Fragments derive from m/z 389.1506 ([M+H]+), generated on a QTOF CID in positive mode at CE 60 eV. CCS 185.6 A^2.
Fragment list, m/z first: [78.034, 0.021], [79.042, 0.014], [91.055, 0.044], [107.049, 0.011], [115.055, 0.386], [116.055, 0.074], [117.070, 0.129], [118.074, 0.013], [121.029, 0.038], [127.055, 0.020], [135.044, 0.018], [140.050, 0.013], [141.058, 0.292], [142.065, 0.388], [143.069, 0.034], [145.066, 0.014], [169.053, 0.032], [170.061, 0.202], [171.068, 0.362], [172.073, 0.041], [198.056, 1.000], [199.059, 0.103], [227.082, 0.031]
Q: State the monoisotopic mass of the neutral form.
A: 388.1423
Q: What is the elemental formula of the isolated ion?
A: C23H21N2O4+
Q: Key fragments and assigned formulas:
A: 198.056 C12H8NO2+; 171.068 C11H9NO+; 142.065 C10H8N+; 141.058 C10H7N+; 115.055 C9H7+
Q: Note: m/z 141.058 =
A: C10H7N+
Q: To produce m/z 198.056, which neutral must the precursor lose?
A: C11H13NO2
Q: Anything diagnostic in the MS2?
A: 91.055 = benzyl/tropylium
Q: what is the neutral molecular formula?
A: C23H20N2O4
Q: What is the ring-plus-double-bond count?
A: 15
Q: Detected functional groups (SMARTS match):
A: amide, benzene ring, pyridine, pyrrolidine
Q: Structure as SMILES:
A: O=C(c1ccc(Oc2cccnc2)cc1)N1CCCC1c1ccc2c(c1)OCO2
